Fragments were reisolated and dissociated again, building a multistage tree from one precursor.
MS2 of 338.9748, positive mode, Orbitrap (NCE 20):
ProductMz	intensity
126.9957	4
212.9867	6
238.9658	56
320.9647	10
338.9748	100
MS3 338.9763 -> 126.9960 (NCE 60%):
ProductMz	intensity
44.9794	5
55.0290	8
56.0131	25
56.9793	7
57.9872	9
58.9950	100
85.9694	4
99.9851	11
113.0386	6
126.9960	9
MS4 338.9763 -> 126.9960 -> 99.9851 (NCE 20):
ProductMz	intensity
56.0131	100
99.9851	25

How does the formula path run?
C14H9Cl2N2O2S+ -(C10H6Cl2O)-> C4H3N2OS+ -(CHN)-> C3H2NOS+
{"adduct": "[M+H]+", "formula": "C14H8Cl2N2O2S", "smiles": "O=C(Nc1nccs1)c1ccc(-c2ccc(Cl)cc2Cl)o1", "name": "5-(2,4-dichlorophenyl)-N-(1,3-thiazol-2-yl)furan-2-carboxamide"}
